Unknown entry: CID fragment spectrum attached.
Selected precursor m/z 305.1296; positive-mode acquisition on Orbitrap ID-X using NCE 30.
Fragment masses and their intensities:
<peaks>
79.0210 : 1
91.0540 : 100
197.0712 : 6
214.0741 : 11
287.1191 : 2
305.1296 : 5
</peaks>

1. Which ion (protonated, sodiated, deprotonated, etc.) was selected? [M+H]+
2. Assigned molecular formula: C19H16N2O2
3. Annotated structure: OCc1ccc(-c2nn(Cc3ccccc3)c3ccccc23)o1
4. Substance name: yc-1
